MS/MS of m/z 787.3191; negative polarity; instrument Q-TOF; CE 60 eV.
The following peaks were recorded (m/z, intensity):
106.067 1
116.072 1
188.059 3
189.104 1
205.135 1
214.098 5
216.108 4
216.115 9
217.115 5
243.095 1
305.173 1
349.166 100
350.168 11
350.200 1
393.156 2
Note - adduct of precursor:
[2M-H]-
Proposed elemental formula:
C21H22N4O4
Give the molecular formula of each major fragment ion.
216.115 C12H14N3O-; 214.098 C12H12N3O-
What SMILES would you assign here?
CCCN(CC(=O)Nc1ccccc1C)C(=O)c1ccc2[nH]nc(C(=O)O)c2c1
